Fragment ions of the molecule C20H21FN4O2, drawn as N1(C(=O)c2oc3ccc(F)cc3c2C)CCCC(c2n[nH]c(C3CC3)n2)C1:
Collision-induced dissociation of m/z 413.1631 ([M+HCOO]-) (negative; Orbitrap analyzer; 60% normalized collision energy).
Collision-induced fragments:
mz,intensity,formula
191.131,100,C10H15N4-
121.046,68,C8H6F-
122.072,34,C6H8N3-
189.115,32,C10H13N4-
149.041,31,C9H6FO-
41.998,22,CNO-
217.110,20,C11H13N4O-
134.072,14,C7H8N3-
174.104,14,C10H12N3-
121.064,12,C6H7N3-
367.161,9,
160.088,9,C9H10N3-
44.998,8,
162.104,7,C9H12N3-
151.056,7,C9H8FO-
101.040,6,C8H5-
161.083,6,C8H9N4-
148.088,6,C8H10N3-
158.072,6,C9H8N3-
